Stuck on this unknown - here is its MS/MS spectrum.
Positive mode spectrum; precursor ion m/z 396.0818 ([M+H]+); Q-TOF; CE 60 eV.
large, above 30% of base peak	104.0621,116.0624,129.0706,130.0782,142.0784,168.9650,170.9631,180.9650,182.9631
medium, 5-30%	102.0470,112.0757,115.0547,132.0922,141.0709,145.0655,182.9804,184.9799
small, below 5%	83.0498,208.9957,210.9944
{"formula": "C18H22BrNO4", "smiles": "O=C(O)C1CCN(C(=O)C2(c3ccc(Br)cc3)CCOCC2)CC1"}
